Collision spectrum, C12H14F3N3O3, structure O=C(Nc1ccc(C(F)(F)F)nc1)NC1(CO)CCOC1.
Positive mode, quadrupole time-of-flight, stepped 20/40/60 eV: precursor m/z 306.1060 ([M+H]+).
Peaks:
|Mass|I|assignment|
|:-:|:-:|:-:|
|93.045|100|C5H5N2+|
|101.060|27|C5H9O2+|
|118.087|168|C5H12NO2+|
|119.025|89||
|123.036|23||
|141.027|53||
|143.043|1000||
|163.049|354|C6H6F3N2+|
|169.022|592||
|189.028|877|C7H4F3N2O+|
|306.106|591|C12H15F3N3O3+|
Collision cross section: 165.1
